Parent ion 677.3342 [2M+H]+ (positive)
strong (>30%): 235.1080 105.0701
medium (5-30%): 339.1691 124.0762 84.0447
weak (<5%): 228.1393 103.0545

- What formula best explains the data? C20H22N2O3
- Key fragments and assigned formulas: 235.1080 C12H15N2O3+, 124.0762 C7H10NO+, 105.0701 C8H9+
- double_bond_equivalents: 11
- Structure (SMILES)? C(=O)(Nc1ccc(OC(C)c2ccccc2)cc1C)C1CCC(=O)N1
- Which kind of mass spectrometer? Bruker timsTOF Pro 2
- CE: 40 eV
- CCS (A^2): 259.0
